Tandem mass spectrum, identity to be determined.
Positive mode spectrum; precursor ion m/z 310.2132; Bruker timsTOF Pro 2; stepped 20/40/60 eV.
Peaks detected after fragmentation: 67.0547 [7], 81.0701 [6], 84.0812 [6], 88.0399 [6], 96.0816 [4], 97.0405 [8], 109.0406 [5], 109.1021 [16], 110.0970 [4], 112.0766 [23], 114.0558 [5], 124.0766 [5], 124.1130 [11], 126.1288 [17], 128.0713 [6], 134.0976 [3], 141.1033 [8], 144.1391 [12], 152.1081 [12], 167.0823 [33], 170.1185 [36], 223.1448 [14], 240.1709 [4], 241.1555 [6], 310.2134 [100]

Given [M+H]+, one obtains M = 310.2132 - 1.0073 = 309.2059 Da.
At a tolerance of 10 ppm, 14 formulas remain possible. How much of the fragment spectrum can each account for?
C9H27N9OS 0.0 ppm, 58%
C16H27N3O3 +2.2 ppm, 98%
C10H28N7O2P +5.5 ppm, 74%
C9H24FN9O2 +7.2 ppm, 74%
C11H25F2N7O -9.5 ppm, 58%
The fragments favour C16H27N3O3 (+2.2 ppm; RDBE 5).
Can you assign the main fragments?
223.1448 C12H19N2O2+, loss of C4H9NO
170.1185 C9H16NO2+, loss of C7H12N2O
167.0823 C8H11N2O2+, loss of C8H17NO
144.1391 C8H18NO+, loss of C8H10N2O2
126.1288 C8H16N+, loss of C8H12N2O3
112.0766 C6H10NO+, loss of C10H18N2O2
109.1021 C8H13+, loss of C8H15N3O3
Substructure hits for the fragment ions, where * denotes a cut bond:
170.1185 *C(=O)N1CCC(O)CC(C)(C)C1
167.0823 *C(=O)NCc1cnc(CCC)o1
144.1391 *N1CCC(O)CC(C)(C)C1
126.1288 *C1CCN(*)CC(C)(C)C1
Compound: o1c(CNC(=O)N2CCC(O)CC(C)(C)C2)cnc1CCC; Formula: C16H27N3O3
Stereo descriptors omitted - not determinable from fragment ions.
